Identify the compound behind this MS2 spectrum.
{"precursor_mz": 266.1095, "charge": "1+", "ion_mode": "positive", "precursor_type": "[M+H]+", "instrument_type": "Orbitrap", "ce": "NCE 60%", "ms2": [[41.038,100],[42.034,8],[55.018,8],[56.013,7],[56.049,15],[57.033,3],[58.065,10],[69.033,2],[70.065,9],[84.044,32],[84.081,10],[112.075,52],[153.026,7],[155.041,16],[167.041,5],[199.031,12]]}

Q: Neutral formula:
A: C13H13F2N3O
Q: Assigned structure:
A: O=C(CCn1cnc2cc(F)c(F)cc21)NC1CC1
